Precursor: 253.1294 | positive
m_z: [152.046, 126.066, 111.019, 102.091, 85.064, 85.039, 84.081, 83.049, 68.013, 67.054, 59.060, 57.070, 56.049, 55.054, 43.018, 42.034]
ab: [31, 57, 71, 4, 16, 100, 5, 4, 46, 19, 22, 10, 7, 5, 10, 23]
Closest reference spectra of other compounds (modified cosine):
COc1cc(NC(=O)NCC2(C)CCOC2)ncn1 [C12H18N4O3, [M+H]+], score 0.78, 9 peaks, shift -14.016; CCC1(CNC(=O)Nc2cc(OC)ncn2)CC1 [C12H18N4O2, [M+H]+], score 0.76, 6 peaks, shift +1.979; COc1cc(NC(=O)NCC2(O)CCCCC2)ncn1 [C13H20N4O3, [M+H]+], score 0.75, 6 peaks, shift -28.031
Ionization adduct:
[M+H]+
Monoisotopic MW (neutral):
252.1222
Possible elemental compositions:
C9H18F2N4S (+0.4 ppm), C11H16N4O3 (-0.5 ppm), C11H24O2S2 (+1.4 ppm), C6H17ClN8O (+2.9 ppm), C10H20O7 (+4.8 ppm); 6 CHNOPSFCl formulas within 5 ppm
Candidate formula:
C11H16N4O3
Any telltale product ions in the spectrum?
57.070 = butyl cation
Annotated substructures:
methoxy, urea, pyrimidine
Inferred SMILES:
COc1cc(NC(=O)NCC2CCCO2)ncn1
Instrument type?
Orbitrap ID-X
CE:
NCE 60
